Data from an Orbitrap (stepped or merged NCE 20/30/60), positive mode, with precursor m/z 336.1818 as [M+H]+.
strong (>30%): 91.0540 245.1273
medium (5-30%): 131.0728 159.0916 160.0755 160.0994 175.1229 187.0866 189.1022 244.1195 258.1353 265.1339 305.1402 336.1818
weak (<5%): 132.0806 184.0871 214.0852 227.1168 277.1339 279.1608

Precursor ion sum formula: C19H22N5O+. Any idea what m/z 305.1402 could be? C18H17N4O+. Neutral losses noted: CH5N (methylamine) to 305.1402. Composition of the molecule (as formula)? C19H21N5O. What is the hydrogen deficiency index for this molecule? 12. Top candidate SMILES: Cc1ccc(Nc2n[nH]nc2C(=O)N(C)Cc2ccccc2)cc1C. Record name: N-benzyl-5-((3,4-dimethylphenyl)amino)-N-methyl-1H-1,2,3-triazole-4-carboxamide.
